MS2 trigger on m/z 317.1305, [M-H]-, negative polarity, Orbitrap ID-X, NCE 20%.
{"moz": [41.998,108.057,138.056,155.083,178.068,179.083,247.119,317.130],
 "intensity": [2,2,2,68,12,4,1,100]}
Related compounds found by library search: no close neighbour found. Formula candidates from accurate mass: C17H19FN2O3 (-0.6 ppm), C9H21ClF2N6O2 (-1.5 ppm), C13H23F4O2P (+1.9 ppm); 23 CHNOPSFCl formulas within 5 ppm. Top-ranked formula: C17H19FN2O3. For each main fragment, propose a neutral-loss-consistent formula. 178.068 C10H9FNO-; 155.083 C7H11N2O2-. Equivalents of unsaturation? 9. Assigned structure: c1cc(F)cc2c(C)c(CNC(=O)C3CCN(C)C(=O)C3)oc12.
